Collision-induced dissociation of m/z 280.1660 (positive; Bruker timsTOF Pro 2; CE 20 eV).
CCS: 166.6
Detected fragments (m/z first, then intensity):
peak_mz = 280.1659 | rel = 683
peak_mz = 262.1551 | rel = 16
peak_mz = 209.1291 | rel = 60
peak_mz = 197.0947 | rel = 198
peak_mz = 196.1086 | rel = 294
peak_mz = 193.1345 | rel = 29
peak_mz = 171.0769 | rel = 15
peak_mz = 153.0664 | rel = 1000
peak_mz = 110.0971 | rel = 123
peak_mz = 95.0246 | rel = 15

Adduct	[M+H]+
Formula	C14H21N3O3
Smiles	COCCn1ccc(C(=O)N2CCOC(C3CC3)C2)n1
